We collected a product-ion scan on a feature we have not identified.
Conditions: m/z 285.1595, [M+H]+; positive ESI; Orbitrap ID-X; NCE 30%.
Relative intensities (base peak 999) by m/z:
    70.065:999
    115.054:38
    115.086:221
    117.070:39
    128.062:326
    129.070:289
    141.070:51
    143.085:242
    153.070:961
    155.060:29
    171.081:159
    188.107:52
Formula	C17H20N2O2
Smiles	C#CCOC1Cc2ccccc2C1NC(=O)C1CCCN1
